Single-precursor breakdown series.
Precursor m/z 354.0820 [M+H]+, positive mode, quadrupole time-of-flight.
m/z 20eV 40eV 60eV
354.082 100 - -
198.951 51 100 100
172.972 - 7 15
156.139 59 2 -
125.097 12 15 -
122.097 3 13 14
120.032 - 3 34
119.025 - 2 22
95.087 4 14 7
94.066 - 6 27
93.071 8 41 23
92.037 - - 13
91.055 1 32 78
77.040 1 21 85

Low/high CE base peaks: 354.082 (C15H21BrN3O2+) / 198.951 (C6H4BrN2O+).
Product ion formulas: 198.951 C6H4BrN2O+; 172.972 C5H6BrN2+; 156.139 C9H18NO+; 125.097 C8H13O+; 122.097 C8H12N+; 120.032 C6H4N2O+; 119.025 C6H3N2O+; 95.087 C7H11+
Neutral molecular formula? C15H20BrN3O2
Structure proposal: COC1CC(N(C)C(=O)Nc2ccncc2Br)C12CCC2
